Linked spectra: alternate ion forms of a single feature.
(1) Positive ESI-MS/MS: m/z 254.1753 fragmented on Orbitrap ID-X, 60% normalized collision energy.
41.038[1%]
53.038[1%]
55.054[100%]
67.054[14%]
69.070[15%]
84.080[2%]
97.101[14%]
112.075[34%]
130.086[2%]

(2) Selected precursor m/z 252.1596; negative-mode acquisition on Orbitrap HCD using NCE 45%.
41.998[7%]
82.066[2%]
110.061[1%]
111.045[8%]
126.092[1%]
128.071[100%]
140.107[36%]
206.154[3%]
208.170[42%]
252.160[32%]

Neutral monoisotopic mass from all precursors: 253.1680 from 254.1753 as [M+H]+, 253.1669 from 252.1596 as [M-H]-.
Identify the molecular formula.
C14H23NO3
Which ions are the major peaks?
from the [M+H]+ precursor, 112.075 C6H10NO+; 97.101 C7H13+; 69.070 C5H9+; 67.054 C5H7+; 55.054 C4H7+
What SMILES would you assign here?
O=C(O)C1CCC(NC(=O)C2CCCCCC2)C1
